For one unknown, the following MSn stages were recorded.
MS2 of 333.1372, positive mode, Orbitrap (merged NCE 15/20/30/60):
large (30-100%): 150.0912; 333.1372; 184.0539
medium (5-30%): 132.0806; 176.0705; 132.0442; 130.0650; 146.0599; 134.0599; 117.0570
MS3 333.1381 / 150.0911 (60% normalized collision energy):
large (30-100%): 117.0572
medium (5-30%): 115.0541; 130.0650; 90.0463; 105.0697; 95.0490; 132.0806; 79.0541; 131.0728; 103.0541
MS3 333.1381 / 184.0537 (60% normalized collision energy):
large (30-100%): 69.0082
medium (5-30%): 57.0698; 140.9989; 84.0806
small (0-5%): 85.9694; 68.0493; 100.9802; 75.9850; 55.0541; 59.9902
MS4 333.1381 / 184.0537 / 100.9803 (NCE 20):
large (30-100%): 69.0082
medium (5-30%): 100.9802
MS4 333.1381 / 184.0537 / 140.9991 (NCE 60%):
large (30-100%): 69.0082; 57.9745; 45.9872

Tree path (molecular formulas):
C16H21N4O2S+, minus C7H9N3OS gives C9H12NO+
C16H21N4O2S+, minus C9H11NO gives C7H10N3OS+, minus C3H7 gives C4H3N3OS+
Ion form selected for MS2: [M+H]+. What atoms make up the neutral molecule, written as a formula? C16H20N4O2S. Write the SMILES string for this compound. CCCCc1nnc(NC(=O)N2CC(CO)c3ccccc32)s1.
